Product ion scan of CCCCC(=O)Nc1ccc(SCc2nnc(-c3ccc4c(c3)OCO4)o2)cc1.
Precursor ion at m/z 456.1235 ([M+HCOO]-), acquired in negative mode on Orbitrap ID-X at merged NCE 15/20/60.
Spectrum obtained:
44.998:4 123.015:3 149.043:3 150.002:100 163.059:9 207.072:46 410.118:55
